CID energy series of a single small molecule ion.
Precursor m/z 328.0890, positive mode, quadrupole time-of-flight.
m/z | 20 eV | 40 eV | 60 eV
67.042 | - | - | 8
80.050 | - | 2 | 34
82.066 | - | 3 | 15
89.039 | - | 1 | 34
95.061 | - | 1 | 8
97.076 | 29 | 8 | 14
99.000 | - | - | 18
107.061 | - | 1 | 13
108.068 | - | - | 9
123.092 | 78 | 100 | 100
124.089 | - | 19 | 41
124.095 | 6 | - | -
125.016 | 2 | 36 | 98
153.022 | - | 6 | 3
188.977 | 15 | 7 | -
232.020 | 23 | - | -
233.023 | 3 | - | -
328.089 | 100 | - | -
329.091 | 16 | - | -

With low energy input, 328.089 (C14H19ClN3O2S+) is the prominent product ion; with high energy input, 123.092 (C7H11N2+) is.
Q: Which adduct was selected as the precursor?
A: [M+H]+
Q: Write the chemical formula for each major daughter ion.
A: 232.020 C9H11ClNO2S+; 188.977 C7H6ClO2S+; 125.016 C7H6Cl+; 123.092 C7H11N2+; 107.061 C6H7N2+; 97.076 C5H9N2+; 89.039 C7H5+; 80.050 C5H6N+
Q: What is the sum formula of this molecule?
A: C14H18ClN3O2S
Q: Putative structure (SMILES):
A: Cc1ccc(S(=O)(=O)NC(C)c2cn(C)nc2C)cc1Cl
